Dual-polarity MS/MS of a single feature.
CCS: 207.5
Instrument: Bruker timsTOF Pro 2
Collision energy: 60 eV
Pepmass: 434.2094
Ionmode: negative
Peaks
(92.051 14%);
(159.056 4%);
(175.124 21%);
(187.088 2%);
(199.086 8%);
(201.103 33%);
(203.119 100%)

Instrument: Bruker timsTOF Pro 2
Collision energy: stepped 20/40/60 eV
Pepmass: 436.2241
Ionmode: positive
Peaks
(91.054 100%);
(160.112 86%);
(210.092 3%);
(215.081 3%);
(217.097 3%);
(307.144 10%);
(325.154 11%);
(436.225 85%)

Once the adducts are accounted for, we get 435.2167 from 434.2094 as [M-H]-, 435.2168 from 436.2241 as [M+H]+.
What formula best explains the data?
C25H29N3O4
Which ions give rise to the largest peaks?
from the [M-H]- precursor, 203.119 C12H15N2O-, 201.103 C12H13N2O-, 199.086 C12H11N2O-, 175.124 C11H15N2-, 92.051 C6H6N-
Output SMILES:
O=C(Nc1cccc(C(=O)N2CCCCC2C(=O)O)c1)C1CCCN1Cc1ccccc1
